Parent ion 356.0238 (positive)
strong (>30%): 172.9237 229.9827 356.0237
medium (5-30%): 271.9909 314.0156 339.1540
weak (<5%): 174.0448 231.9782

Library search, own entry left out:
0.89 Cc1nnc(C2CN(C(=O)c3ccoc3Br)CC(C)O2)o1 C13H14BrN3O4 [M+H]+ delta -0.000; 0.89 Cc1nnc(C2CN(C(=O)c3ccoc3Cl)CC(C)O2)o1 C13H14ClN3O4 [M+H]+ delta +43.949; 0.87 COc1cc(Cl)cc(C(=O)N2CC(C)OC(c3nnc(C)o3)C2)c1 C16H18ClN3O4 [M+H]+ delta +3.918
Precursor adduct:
[M+H]+
Deduce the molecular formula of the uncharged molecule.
C13H14BrN3O4
Determine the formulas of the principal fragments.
314.0156 C11H13BrN3O3+; 271.9909 C10H11BrNO3+; 229.9827 C8H9BrNO2+; 172.9237 C5H2BrO2+
Functional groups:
amide; morpholine; furan; aryl bromide
Report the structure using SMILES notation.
c1(C(=O)N2CC(C)OC(c3nnc(C)o3)C2)coc(Br)c1
Instrument:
Bruker timsTOF Pro 2
Collision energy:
20 eV
CCS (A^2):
169.8
